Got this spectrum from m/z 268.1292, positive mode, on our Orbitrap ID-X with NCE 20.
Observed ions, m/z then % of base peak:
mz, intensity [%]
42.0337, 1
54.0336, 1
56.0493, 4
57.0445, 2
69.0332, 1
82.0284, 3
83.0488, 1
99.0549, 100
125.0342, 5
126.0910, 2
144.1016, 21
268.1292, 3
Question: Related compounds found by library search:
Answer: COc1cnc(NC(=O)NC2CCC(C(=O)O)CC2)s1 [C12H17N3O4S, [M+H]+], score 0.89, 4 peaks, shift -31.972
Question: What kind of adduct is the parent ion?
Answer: [M+H]+
Question: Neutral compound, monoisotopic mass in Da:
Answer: 267.1219
Question: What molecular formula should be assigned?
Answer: C12H17N3O4
Question: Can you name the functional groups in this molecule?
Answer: urea
Question: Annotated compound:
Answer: rac-1-{[(3aR,6aR)-hexahydrofuro[2,3-c]furan-2-yl]methyl}-3-(3-methyl-1,2-oxazol-5-yl)urea
Question: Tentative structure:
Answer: Cc1cc(NC(=O)NCC2CC3COCC3O2)on1
